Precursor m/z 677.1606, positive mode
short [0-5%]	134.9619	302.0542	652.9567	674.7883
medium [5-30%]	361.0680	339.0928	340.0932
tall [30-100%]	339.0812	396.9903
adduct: [2M+H]+
formula: C15H18N2O3S2
instrument: Bruker timsTOF Pro 2
collision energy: 20 eV
ccs: 235.4
